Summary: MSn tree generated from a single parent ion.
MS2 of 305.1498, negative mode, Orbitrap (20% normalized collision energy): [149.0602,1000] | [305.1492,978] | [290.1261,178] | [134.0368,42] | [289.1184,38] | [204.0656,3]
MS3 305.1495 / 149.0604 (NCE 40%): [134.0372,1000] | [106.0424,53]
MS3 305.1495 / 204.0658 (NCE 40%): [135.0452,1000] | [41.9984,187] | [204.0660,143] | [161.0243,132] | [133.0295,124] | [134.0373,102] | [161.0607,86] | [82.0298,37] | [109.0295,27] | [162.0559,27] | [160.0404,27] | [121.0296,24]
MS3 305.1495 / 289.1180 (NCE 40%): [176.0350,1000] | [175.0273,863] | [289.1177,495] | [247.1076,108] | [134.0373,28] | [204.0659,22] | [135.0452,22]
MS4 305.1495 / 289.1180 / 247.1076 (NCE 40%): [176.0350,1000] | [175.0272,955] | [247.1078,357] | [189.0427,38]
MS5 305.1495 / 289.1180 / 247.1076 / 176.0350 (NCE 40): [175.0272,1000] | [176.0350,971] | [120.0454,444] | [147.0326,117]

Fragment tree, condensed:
C16H21N2O4-, minus C7H12N2O2 gives C9H9O2-
C16H21N2O4-, minus C5H11NO gives C11H10NO3-
C16H21N2O4-, minus CH4 gives C15H17N2O4-, minus C2H2O gives C13H15N2O3-, minus C4H9N gives C9H6NO3-
adduct: [M-H]-
formula: C16H22N2O4
class: Hydroxycinnamic acids and derivatives
smiles: COc1cc(C=CC(=O)NCCCCNC(C)=O)ccc1O
